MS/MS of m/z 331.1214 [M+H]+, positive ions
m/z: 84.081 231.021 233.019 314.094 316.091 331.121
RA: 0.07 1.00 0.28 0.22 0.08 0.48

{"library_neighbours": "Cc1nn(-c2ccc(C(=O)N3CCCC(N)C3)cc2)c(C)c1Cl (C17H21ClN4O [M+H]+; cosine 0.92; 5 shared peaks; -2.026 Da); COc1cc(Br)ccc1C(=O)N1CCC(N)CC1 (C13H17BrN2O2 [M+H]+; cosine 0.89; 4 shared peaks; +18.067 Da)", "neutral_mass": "330.1135", "formula": "C18H19ClN2O2", "precursor_ion": "C18H20ClN2O2+", "fragments": "314.094 C18H17ClNO2+, 231.021 C13H8ClO2+, 84.081 C5H10N+", "diagnostic_ions": "84.081 = tetrahydropyridinium (piperidine type)", "name": "1-[4-(3-chlorophenoxy)benzoyl]piperidin-3-amine", "smiles": "NC1CCCN(C(=O)c2ccc(Oc3cccc(Cl)c3)cc2)C1", "instrument": "Bruker timsTOF Pro 2", "collision_energy": "20 eV", "ccs": "188.5"}
